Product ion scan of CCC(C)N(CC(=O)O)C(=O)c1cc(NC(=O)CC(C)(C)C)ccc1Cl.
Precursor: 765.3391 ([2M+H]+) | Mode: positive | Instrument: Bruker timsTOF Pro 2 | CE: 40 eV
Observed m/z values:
252.079 | 84; 254.081 | 21; 383.174 | 100
CCS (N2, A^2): 269.0
